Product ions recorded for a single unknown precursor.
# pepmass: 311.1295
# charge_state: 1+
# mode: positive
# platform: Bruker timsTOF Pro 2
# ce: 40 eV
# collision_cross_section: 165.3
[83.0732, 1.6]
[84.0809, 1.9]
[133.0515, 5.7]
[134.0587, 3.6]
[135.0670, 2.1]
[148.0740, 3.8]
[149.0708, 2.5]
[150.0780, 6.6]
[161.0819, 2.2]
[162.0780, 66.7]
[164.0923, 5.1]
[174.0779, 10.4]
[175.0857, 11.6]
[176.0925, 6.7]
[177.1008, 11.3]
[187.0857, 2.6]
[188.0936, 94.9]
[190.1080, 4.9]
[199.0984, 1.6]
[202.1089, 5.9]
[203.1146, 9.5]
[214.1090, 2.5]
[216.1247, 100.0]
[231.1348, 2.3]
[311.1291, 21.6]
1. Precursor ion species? [M+H]+
2. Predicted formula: C12H18N6O2S
3. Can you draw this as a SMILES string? Cn1ncc2c(N3CCCC(NS(C)(=O)=O)C3)ncnc21
